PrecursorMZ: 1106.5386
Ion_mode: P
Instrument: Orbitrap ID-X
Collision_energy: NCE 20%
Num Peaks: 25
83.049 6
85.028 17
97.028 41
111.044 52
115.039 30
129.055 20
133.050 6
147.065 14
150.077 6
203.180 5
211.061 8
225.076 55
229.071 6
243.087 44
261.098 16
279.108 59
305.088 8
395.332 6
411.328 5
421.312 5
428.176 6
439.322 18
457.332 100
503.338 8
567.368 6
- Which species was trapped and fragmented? [M+NH4]+
- Formula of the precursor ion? C52H84NO24+
- Loss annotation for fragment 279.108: C41H65NO16
- Formula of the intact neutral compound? C52H80O24
- Sum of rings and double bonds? 13
- Common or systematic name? 3-GluA-28-Xyl(1-4)Rha(1-2)Ara Medicagenic acid (NMR)
- Which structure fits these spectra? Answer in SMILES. CC1OC(OC2C(OC(=O)C34CCC(C)(C)CC3C3=CCC5C6(C)CC(O)C(OC7OC(C(=O)O)C(O)C(O)C7O)C(C)(C(=O)O)C6CCC5(C)C3(C)CC4)OCC(O)C2O)C(O)C(O)C1OC1OCC(O)C(O)C1O
- Primary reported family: Fabaceae
